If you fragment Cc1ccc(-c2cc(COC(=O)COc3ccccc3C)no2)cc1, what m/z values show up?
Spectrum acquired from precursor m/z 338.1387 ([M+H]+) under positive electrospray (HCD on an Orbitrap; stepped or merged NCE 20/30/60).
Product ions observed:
**+++ (> 30 %)** 91.0543 [C7H7+] / 117.0699 / 119.0492 [C8H7O+] / 121.0645 [C8H9O+] / 144.0806 [C10H10N+] / 190.0860 [C11H12NO2+] / 202.0860 [C12H12NO2+]
**++ (5–30 %)** 93.0698 [C7H9+] / 105.0696 [C8H9+] / 109.0649 [C7H9O+] / 115.0545 / 143.0733 [C10H9N+] / 145.0651 / 172.0756 [C11H10NO+] / 179.0701 [C10H11O3+] / 292.1333 [C19H18NO2+] / 338.1386 [C20H20NO4+]
**+ (≤ 5 %)** 80.0130 [C4H2NO+]
